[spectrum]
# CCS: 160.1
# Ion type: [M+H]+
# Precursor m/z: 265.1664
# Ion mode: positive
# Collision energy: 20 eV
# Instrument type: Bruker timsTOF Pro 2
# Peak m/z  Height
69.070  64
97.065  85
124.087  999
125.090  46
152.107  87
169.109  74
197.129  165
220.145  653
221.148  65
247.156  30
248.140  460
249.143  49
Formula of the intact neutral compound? C13H20N4O2
Any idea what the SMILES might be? CC(Cn1cccn1)(NC(=O)C1CCCC1)C(N)=O
